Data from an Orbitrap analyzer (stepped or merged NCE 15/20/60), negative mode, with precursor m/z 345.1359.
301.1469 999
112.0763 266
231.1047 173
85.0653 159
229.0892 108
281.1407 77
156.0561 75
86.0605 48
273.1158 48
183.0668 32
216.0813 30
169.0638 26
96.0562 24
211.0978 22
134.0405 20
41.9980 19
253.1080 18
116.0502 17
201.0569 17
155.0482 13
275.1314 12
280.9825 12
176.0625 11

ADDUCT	[M-H]-
CANDIDATE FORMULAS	C14H25F3O4S (+1.8 ppm), C14H24Cl2N6 (-2.2 ppm), C17H19FN4O3 (-2.7 ppm), C15H19ClN8 (+3.1 ppm); 36 CHNOPSFCl formulas within 5 ppm
FORMULA	C17H19FN4O3
NEUTRAL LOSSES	CO2 (carbon dioxide) to 301.1469
GROUPS	carboxylic acid; amide; benzene ring; aryl fluoride
SMILES	CC(C)(C(=O)O)C(=O)N1CCn2c(Cc3ccccc3F)nnc2C1
